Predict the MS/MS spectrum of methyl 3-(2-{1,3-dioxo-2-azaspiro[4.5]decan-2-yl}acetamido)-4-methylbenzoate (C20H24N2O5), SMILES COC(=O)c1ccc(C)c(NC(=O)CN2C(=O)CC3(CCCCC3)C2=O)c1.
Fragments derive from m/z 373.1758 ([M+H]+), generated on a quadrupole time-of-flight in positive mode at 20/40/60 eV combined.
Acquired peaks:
strong (>30%): 180.1026 [C10H14NO2+] 341.1499 [C19H21N2O4+] 95.0857 [C7H11+] 152.1077 [C9H14NO+] 208.0975 [C11H14NO3+]
medium (5-30%): 109.1014 [C8H13+] 123.0809 [C8H11O+] 373.1753 [C20H25N2O5+]
